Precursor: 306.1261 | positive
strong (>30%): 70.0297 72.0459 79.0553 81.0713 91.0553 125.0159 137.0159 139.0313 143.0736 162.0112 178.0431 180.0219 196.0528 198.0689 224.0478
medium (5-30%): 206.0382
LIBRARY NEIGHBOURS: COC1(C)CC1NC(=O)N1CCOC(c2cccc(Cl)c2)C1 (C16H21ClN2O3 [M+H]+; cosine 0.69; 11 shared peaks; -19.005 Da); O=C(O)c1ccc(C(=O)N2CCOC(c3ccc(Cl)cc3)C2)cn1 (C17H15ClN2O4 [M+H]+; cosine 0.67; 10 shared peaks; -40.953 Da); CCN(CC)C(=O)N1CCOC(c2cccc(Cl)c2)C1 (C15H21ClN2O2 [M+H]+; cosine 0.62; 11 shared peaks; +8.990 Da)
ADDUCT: [M+H-H2O]+
CANDIDATE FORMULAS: C17H22ClNO3 (+1.8 ppm), C14H23ClFNO4 (-1.8 ppm), C15H24ClF2NS (+2.4 ppm), C10H18F5N3O3 (+7.9 ppm); 42 CHNOPSFCl formulas within 10 ppm
FORMULA: C17H22ClNO3
SMILES: CC(O)(CC(=O)N1CCOC(c2ccc(Cl)cc2)C1)C1CC1
INSTRUMENT: Bruker timsTOF Pro 2
COLLISION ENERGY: 40 eV
CCS: 175.5
